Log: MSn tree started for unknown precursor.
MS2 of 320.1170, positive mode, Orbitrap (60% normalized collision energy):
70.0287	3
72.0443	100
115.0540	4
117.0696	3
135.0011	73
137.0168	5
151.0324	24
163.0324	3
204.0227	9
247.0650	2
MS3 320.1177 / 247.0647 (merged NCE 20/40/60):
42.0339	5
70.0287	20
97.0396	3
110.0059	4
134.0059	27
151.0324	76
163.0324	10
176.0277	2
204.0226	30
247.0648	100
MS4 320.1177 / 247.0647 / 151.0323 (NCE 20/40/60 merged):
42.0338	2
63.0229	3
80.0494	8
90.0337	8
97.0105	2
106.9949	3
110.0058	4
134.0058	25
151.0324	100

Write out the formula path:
C14H18N5O2S+, minus C3H7NO gives C11H11N4OS+
Adduct: [M+H]+
Formula: C14H17N5O2S
Smiles: CN(C)C(=O)N1CCN(C(=O)c2ncnc3ccsc23)CC1
